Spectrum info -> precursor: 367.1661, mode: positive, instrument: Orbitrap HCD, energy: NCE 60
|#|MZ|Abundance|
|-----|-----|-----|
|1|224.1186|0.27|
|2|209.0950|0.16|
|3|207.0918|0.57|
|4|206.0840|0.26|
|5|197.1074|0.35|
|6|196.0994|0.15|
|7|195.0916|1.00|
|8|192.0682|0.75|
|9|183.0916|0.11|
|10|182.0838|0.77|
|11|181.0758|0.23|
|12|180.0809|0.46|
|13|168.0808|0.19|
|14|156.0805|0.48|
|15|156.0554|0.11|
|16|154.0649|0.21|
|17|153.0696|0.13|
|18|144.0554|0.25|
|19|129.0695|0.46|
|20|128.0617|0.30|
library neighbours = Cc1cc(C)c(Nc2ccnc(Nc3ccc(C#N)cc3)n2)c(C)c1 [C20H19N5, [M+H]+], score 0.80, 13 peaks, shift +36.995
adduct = [M+H]+
neutral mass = 366.1593
formula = C22H18N6
fragments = 207.0918 C14H11N2+, 182.0838 C12H10N2+, 156.0805 C11H10N+, 129.0695 C10H9+, 128.0617 C10H8+
rdbe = 17
smiles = Cc1cc(C=CC#N)cc(C)c1Nc1ccnc(Nc2ccc(C#N)cc2)n1
name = Rilpivirine
